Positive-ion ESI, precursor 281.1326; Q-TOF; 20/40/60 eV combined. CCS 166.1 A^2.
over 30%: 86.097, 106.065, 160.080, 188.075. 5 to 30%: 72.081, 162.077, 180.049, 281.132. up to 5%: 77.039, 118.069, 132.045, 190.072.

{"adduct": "[M+H]+", "neutral_mass": "280.1245", "precursor_ion": "C14H21N2O2S+", "fragments": "188.075 C8H14NO2S+, 160.080 C7H14NOS+, 106.065 C7H8N+, 86.097 C5H12N+, 72.081 C4H10N+", "diagnostic_ions": "77.039 = phenyl", "formula": "C14H20N2O2S", "rdbe": "6", "groups": "amide; thioether; benzene ring", "smiles": "CCN(CC)C(=O)CSCC(=O)Nc1ccccc1"}
